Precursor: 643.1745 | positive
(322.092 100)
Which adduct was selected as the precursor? [2M+H]+. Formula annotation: C14H10F3N5O. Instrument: Bruker timsTOF Pro 2. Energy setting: 20 eV. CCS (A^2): 219.8.
